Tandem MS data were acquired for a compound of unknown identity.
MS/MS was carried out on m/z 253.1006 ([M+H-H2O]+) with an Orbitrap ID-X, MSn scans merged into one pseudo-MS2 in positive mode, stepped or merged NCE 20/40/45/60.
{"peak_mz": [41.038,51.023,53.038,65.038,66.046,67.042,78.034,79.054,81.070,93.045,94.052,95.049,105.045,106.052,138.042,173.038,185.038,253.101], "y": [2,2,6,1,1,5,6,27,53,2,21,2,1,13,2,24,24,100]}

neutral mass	270.1038
precursor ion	C12H17N2O2S+
fragments	185.038 C7H9N2O2S+; 173.038 C6H9N2O2S+; 94.052 C5H6N2+; 81.070 C6H9+; 79.054 C6H7+
formula	C12H18N2O3S
rdbe	5
groups	sulfone; alcohol; pyridine
smiles	CS(=O)(=O)c1ccc(NCC2(O)CCCC2)nc1
